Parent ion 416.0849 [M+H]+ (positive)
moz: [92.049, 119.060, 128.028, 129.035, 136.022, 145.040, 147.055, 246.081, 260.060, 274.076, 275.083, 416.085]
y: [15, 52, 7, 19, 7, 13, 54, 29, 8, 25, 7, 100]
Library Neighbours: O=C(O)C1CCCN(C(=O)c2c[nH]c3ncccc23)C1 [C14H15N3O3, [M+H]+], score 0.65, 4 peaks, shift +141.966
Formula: C18H17N5O3S2
Smiles: CCc1nnc2sc(-c3ccc(OC)c(NS(=O)(=O)c4ccccc4)c3)nn12
Instrument: Orbitrap ID-X
Collision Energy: stepped or merged NCE 15/20/45/60
